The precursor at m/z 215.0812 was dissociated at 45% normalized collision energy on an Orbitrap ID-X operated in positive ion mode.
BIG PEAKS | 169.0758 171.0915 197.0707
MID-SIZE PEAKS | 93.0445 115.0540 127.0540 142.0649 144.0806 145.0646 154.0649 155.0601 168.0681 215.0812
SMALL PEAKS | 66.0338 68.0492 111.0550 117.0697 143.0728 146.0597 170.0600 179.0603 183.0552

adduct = [M+H]+
formula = C12H10N2O2
smiles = Nc1c(C(=O)O)ccnc1-c1ccccc1
name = 3-amino-2-phenylpyridine-4-carboxylic acid
